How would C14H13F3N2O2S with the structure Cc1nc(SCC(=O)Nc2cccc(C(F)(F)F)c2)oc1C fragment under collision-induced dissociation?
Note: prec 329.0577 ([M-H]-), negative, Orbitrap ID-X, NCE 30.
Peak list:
96.045  0.03 "C5H6NO-", 111.056  0.19, 112.040  0.02, 128.017  0.53 "C5H6NOS-", 160.037  0.03 "C7H5F3N-", 176.998  0.03, 185.032  0.15, 216.993  0.03, 255.074  1.00, 329.057  0.02 "C14H12F3N2O2S-"
